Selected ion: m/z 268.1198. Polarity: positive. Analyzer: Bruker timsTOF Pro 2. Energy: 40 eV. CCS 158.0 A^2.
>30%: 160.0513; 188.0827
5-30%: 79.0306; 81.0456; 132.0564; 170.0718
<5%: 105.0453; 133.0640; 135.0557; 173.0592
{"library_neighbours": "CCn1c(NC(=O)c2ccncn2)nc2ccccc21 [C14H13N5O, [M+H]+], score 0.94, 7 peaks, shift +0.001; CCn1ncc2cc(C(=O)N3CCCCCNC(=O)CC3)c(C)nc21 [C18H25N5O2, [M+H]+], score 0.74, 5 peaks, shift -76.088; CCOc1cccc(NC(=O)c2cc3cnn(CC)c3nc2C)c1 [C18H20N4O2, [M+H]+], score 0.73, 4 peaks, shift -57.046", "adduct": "[M+H]+", "neutral_mass": "267.1120", "formula": "C14H13N5O", "precursor_ion": "C14H14N5O+", "fragments": "188.0827 C10H10N3O+, 170.0718 C10H8N3+, 160.0513 C8H6N3O+, 132.0564 C7H6N3+, 81.0456 C4H5N2+, 79.0306 C4H3N2+", "smiles": "CCn1c(NC(=O)c2cnccn2)nc2ccccc21"}
